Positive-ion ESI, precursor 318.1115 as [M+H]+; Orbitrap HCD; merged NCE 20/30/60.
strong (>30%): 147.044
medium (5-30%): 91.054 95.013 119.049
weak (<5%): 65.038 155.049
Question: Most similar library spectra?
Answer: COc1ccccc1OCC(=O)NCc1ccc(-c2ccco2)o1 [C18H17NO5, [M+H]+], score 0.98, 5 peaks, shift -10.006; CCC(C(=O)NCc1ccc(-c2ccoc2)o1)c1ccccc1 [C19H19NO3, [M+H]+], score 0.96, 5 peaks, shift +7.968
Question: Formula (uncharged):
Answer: C20H15NO3
Question: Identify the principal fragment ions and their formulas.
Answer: 147.044 C9H7O2+, 119.049 C8H7O+, 91.054 C7H7+
Question: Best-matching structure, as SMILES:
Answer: O=C(NCc1ccc(-c2ccoc2)o1)c1cccc2ccccc12
